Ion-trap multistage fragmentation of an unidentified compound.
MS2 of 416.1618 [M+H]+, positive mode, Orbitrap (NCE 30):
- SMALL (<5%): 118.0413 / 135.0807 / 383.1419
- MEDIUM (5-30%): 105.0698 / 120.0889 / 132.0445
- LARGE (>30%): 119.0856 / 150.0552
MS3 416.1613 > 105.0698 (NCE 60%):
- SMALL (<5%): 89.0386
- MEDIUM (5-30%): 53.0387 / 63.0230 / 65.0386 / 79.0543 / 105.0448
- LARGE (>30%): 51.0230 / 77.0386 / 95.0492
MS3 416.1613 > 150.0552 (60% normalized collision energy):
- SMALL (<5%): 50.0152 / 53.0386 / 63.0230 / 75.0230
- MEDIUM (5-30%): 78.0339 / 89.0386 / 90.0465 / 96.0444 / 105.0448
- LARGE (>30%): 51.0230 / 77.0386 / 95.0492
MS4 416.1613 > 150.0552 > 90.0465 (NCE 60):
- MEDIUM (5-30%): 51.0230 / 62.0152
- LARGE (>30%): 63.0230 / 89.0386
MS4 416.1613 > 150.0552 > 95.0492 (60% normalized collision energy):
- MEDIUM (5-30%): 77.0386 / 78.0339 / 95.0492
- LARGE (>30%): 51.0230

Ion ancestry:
C24H22N3O4+ -(C16H13N3O4)-> C8H9+
C24H22N3O4+ -(C16H14N2O2)-> C8H8NO2+ -(CH2NO2)-> C7H6+
C24H22N3O4+ -(C16H14N2O2)-> C8H8NO2+ -(C2HNO)-> C6H7O+
Question: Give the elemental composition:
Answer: C24H21N3O4
Question: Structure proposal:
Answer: O=C(NO)c1ccc(Cn2c(=O)n(CCc3ccccc3)c(=O)c3ccccc32)cc1
